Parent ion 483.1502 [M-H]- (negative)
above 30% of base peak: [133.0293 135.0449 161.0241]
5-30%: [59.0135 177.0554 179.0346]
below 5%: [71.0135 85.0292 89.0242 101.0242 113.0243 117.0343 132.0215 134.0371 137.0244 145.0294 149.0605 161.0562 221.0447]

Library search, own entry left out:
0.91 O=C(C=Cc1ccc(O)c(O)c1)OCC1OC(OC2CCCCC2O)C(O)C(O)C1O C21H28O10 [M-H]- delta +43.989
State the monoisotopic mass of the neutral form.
484.1581
Candidate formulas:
C20H24N10OS2 (-0.2 ppm), C22H28O12 (-1.2 ppm), C15H26ClFN8O7 (-4.6 ppm); 188 CHNOPSFCl formulas within 5 ppm
Identify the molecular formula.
C22H28O12
Which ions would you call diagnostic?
179.0346 = caffeate; 59.0135 = acetate or sugar cross-ring ion
What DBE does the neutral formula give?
9
Substructures:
ester; lactone; phenol; alcohol; glycoside; benzene ring
Enter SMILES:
CC(COC1OC(COC(=O)C=Cc2ccc(O)c(O)c2)C(O)C(O)C1O)C1(O)COC(=O)C1
Instrument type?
Orbitrap ID-X
CE:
NCE 60
